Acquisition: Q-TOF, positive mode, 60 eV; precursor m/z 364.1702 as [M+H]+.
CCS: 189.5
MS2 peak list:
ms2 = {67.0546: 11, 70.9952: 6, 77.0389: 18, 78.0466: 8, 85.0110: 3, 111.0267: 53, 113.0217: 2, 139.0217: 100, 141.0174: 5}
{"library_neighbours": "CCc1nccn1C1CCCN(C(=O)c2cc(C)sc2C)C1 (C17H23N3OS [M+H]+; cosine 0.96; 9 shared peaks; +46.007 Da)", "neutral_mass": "363.1617", "candidate_formulas": "C18H23ClFN5 (+0.9 ppm), C12H24F3N3O6 (+3.3 ppm), C18H25N3O3S (+3.5 ppm), C21H21F4N (+5.3 ppm); 62 CHNOPSFCl formulas within 10 ppm", "formula": "C18H25N3O3S", "fragments": "139.0217 C7H7OS+, 111.0267 C6H7S+, 78.0466 C6H6+, 77.0389 C6H5+, 67.0546 C5H7+", "smiles": "Cc1cc(C(=O)NC(c2nc(C(C)C)no2)C2CCOCC2)c(C)s1", "name": "2,5-dimethyl-N-[(oxan-4-yl)[3-(propan-2-yl)-1,2,4-oxadiazol-5-yl]methyl]thiophene-3-carboxamide"}
